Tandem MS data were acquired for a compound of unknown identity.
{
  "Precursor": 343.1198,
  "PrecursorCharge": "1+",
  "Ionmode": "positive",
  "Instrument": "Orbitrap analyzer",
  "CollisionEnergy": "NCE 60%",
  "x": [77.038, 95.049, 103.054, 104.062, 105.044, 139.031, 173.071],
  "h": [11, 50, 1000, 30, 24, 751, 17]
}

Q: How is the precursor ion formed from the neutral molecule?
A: [M+H]+
Q: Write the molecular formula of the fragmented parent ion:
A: C19H20ClN2O2+
Q: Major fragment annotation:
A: 139.031 C8H8Cl+; 104.062 C8H8+; 103.054 C8H7+
Q: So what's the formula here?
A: C19H19ClN2O2
Q: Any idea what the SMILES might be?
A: Cc1ccc(N2C(=O)CC(NCCc3ccc(Cl)cc3)C2=O)cc1
Q: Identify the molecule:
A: 3-{[2-(4-chlorophenyl)ethyl]amino}-1-(4-methylphenyl)pyrrolidine-2,5-dione
